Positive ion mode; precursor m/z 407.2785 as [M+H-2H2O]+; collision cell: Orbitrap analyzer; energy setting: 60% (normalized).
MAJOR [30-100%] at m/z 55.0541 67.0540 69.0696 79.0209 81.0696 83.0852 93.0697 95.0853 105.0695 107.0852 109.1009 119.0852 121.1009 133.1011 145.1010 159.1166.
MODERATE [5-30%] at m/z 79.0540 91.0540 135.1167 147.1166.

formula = C24H42O7
smiles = CC(CCOC(=O)CCC(=O)O)CCC1(C)C(C)CCC2(C)C1CC(O)C(O)C2(C)O
